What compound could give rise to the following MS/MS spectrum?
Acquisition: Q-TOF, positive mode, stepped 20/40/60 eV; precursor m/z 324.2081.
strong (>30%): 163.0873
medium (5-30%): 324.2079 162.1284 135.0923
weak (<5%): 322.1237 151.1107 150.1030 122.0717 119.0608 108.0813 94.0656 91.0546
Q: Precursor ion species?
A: [M+H]+
Q: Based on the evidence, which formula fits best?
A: C20H25N3O
Q: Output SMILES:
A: Cc1cc(C)c(NC(=O)N2CCCC2Cc2ccccc2)c(C)n1
